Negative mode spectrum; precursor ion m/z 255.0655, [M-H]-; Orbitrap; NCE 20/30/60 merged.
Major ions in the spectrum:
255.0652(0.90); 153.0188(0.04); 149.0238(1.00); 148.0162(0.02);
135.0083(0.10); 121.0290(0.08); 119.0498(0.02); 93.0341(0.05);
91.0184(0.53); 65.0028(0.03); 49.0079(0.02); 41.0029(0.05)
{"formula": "C15H12O4", "name": "dihydrodaidzein", "smiles": "O=C1c2ccc(O)cc2OCC1c1ccc(O)cc1", "reported_from": "Pericopsis mooniana, Glycyrrhiza uralensis"}
